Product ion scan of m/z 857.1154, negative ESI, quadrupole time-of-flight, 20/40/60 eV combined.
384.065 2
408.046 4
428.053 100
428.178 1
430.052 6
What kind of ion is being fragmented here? [2M-H]-. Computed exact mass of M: 429.0606. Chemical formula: C17H14F3N3O5S.
